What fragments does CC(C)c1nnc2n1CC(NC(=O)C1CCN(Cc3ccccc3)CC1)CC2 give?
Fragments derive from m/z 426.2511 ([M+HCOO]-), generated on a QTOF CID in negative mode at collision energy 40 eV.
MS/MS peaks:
moderate (5 to 30%): 124.087 [C6H10N3-]	162.103 [C9H12N3-]	179.130 [C9H15N4-]	381.245. major (over 30%): 217.135 [C13H17N2O-]	380.248 [C22H30N5O-].
CCS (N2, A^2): 219.8
